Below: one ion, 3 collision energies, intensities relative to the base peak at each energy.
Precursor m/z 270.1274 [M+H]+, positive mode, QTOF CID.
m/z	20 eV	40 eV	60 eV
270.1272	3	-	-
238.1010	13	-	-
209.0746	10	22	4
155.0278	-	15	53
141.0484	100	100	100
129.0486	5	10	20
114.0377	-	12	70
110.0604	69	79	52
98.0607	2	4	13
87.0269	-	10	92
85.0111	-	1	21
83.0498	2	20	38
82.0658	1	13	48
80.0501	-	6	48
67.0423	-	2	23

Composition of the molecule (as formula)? C12H19N3O2S. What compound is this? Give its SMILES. COC1(C(=O)Nc2nc(C)c(C)s2)CCNCC1. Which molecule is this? N-(4,5-dimethyl-1,3-thiazol-2-yl)-4-methoxypiperidine-4-carboxamide.
